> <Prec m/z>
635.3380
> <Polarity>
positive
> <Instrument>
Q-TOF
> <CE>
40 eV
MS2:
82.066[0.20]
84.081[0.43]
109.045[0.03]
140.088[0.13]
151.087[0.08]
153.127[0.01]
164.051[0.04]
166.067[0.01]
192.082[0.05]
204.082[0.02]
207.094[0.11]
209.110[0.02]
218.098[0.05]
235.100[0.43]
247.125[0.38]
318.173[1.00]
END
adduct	[2M+H]+
neutral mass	317.1652
formula	C16H20FN5O
precursor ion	C32H41F2N10O2+
fragments	318.173 C16H21FN5O+; 164.051 C9H7FNO+; 109.045 C7H6F+; 84.081 C5H10N+; 82.066 C5H8N+
smiles	CN(Cc1ccccc1F)C(=O)c1cn(C2CCNCC2)nn1
